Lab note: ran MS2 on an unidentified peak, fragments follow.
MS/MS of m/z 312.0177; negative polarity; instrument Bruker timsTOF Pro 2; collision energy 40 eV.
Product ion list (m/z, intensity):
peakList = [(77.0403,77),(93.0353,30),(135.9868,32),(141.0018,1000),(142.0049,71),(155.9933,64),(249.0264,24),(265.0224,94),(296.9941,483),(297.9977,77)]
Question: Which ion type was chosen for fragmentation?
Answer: [M-H]-
Question: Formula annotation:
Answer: C13H12FNO3S2
Question: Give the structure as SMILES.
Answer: CS(=O)c1ccc(NS(=O)(=O)c2ccccc2)cc1F
